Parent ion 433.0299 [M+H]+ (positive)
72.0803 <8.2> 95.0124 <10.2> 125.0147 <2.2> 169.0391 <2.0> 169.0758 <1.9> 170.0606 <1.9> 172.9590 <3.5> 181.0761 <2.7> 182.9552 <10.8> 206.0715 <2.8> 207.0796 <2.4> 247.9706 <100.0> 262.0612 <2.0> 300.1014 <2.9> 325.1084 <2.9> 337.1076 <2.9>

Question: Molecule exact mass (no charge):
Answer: 432.0222
Question: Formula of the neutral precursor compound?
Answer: C21H13BrN4O2
Question: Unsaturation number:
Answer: 17
Question: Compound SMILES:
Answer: c1(Br)ccc(-n2c(-c3ccco3)nc3c(cnn3-c3ccccc3)c2=O)cc1
Question: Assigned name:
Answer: 5-(4-bromophenyl)-6-(2-furyl)-1-phenyl-1,5-dihydro-4H-pyrazolo[3,4-d]pyrimidin-4-one
Question: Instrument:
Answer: Orbitrap ID-X
Question: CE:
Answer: NCE 60
